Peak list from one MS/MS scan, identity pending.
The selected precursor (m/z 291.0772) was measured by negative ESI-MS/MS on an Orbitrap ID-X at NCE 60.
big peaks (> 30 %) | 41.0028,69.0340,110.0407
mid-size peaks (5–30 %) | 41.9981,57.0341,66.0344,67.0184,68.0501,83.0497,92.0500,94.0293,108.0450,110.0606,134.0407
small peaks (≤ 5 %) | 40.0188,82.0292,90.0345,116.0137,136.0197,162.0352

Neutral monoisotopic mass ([M-H]-): 291.0772 + 1.0073 = 292.0845 Da
24 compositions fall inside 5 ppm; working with C14H13FN2O4 (-5.0 ppm; RDBE 9).
The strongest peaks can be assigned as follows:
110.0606 C6H8NO-, loss of C8H4FNO3
110.0407 C6H5FN-, loss of C8H7NO4
94.0293 C5H4NO-, loss of C9H8FNO3
92.0500 C6H6N-, loss of C8H6FNO4
68.0501 C4H6N-, loss of C10H6FNO4
67.0184 C4H3O-, loss of C10H9FN2O3
66.0344 C4H4N-, loss of C10H8FNO4
41.9981 CNO-, loss of C13H12FNO3; cyanate
41.0028 C2HO-, loss of C12H11FN2O3
Q: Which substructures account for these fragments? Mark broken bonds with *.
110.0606 *Cc1c(C)noc1C
110.0407 *Nc1ccc(F)c(*)c1
94.0293 *c1c(C)noc1C
So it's Cc1noc(C)c1CC(=O)Nc1ccc(F)c(C(=O)O)c1, which fits C14H13FN2O4.
